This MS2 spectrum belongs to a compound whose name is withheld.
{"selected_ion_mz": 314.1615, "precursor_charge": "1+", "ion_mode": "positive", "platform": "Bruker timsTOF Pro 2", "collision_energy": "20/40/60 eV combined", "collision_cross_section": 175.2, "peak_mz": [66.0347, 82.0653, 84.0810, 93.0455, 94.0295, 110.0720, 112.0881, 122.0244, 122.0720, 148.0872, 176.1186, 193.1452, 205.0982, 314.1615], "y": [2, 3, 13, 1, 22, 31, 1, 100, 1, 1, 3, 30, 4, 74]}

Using [M+H]+, the arithmetic 314.1615 - 1.0073 gives 313.1542 Da for M.
Of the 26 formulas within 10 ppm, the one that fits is C16H19N5O2 (+1.1 ppm, RDBE 10).
Fragment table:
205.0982 C11H13N2O2+, loss of C5H7N3
193.1452 C10H17N4+, loss of C6H3NO2
122.0244 C6H4NO2+, loss of C10H16N4
110.0720 C5H8N3+, loss of C11H12N2O2
94.0295 C5H4NO+, loss of C11H16N4O
84.0810 C5H10N+, loss of C11H10N4O2; tetrahydropyridinium (piperidine type)
Fragment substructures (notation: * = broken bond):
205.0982 *C1CCN(C(=O)c2ccc(O)nc2)CC1
193.1452 *N1CCC(Nc2ccc(C)nn2)CC1
122.0244 *C(=O)c1ccc(O)nc1
110.0720 *Nc1ccc(C)nn1
Record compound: 5-{4-[(6-methylpyridazin-3-yl)amino]piperidine-1-carbonyl}pyridin-2-ol [C16H19N5O2] Cc1ccc(NC2CCN(C(=O)c3ccc(O)nc3)CC2)nn1
